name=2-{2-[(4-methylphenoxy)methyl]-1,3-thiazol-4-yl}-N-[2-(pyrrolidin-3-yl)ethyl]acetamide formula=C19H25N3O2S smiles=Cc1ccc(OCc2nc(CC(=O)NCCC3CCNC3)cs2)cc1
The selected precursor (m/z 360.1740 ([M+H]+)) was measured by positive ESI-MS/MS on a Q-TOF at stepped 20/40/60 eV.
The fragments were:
mass=96.0811;height=8 C6H10N+
mass=98.0971;height=22 C6H12N+
mass=110.0064;height=9 C5H4NS+
mass=111.0140;height=6 C5H5NS+
mass=115.1235;height=6 C6H15N2+
mass=138.0016;height=17 C6H4NOS+
mass=139.0089;height=21 C6H5NOS+
mass=183.0595;height=4 C8H11N2OS+
mass=246.0589;height=11 C13H12NO2S+
mass=252.1177;height=4 C12H18N3OS+
mass=253.1251;height=13
mass=360.1748;height=100 C19H26N3O2S+
